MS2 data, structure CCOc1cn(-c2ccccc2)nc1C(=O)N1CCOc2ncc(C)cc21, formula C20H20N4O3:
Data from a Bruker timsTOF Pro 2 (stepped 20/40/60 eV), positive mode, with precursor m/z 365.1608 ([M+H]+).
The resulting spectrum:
- TALL [>30%]: 187.051 [C10H7N2O2+] 197.071 [C12H9N2O+] 215.082 [C12H11N2O2+] 365.161 [C20H21N4O3+]
- MEDIUM [5-30%]: 77.039 [C6H5+] 104.050 [C7H6N+] 160.078 187.087 [C11H11N2O+]
- SHORT [<5%]: 93.058 [C6H7N+] 106.065 [C7H8N+] 115.055 117.057 [C8H7N+] 130.065 132.045 [C8H6NO+] 132.081 144.068 [C9H8N2+] 149.072 [C8H9N2O+] 159.092 [C10H11N2+] 204.077
